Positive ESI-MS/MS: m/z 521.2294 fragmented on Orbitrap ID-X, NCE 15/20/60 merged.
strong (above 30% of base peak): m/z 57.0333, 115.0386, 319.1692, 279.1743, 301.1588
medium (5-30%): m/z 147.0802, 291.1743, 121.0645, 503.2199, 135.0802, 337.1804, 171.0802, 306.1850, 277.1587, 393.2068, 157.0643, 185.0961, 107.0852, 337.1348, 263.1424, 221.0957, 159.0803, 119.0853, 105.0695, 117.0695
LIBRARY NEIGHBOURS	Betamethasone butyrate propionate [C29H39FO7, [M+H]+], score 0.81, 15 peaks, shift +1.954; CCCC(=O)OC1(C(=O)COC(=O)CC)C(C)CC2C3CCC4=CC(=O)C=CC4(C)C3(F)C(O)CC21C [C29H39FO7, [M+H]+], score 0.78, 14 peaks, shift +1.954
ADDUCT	[M+H]+
FORMULA	C28H37ClO7
GROUPS	ester, ketone, alcohol, steroid-type tetracycle
SMILES	CCC(=O)OCC(=O)C1(OC(=O)CC)C(C)CC2C3CCC4=CC(=O)C=CC4(C)C3(Cl)C(O)CC21C
NAME	Beclomethasone dipropionate
